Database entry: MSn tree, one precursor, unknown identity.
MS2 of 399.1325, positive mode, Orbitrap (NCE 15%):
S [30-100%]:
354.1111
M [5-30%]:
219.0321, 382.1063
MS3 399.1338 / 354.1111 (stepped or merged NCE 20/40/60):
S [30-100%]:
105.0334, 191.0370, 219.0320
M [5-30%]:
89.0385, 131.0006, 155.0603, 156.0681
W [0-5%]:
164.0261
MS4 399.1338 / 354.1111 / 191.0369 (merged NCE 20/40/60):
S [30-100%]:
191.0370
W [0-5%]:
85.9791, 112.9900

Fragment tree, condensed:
C19H20ClN6O2+, minus CH3NO gives C18H17ClN5O+, minus C8H9N3O gives C10H8ClN2+
adduct: [M+H]+
formula: C19H19ClN6O2
smiles: Cn1ncc2c1CCN(C(=O)c1ccc(Cn3cc(Cl)cn3)cc1)C2C(N)=O
